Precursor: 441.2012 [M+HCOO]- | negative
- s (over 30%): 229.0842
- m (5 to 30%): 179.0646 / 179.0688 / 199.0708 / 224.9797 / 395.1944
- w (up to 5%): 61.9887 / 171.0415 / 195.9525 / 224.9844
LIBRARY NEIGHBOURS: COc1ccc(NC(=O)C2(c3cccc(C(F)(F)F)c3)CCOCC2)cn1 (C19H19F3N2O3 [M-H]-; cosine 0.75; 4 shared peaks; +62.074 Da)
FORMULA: C21H27F3N2O2
FRAGMENTS: 395.1944 C21H26F3N2O2-; 229.0842 C12H12F3O-
SMILES: O=C(NCC1(c2cccc(C(F)(F)F)c2)CCOCC1)N1CCC2(CCC2)C1
INSTRUMENT: Bruker timsTOF Pro 2
COLLISION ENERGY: 20/40/60 eV combined
CCS: 201.6
